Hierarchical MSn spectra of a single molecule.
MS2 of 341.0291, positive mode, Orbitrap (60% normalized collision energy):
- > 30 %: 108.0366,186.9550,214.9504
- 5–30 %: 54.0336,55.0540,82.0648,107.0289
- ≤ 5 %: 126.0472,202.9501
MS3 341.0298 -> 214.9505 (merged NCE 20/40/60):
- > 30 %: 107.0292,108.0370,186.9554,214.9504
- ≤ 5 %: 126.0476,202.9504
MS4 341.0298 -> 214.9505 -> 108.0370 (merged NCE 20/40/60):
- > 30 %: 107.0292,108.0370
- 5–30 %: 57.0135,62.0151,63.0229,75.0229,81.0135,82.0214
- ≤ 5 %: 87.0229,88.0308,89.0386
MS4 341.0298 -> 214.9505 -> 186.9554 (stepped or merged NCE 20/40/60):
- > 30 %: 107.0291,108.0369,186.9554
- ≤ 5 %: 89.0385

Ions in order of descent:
C14H15BrFN2O2+ -(C6H10N2O)-> C8H5BrFO+ -(CBrO)-> C7H5F+
C14H15BrFN2O2+ -(C6H10N2O)-> C8H5BrFO+ -(CO)-> C7H5BrF+
1. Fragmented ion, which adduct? [M+H]+
2. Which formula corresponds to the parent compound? C14H14BrFN2O2
3. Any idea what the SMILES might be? CCc1nc(CNC(=O)c2cc(F)cc(Br)c2C)co1
